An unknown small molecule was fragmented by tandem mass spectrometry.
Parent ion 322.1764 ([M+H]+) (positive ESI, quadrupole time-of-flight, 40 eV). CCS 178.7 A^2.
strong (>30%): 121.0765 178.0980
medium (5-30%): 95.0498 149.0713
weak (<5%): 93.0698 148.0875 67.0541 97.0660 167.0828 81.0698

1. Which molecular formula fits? C16H23N3O4
2. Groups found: carboxylic acid; amide; aniline nitrogen; pyridine
3. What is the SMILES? C1(C(CNC(=O)c2cc(N(C)C)ccn2)C(=O)O)CCOCC1
4. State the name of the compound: 3-{[4-(dimethylamino)pyridin-2-yl]formamido}-2-(oxan-4-yl)propanoic acid
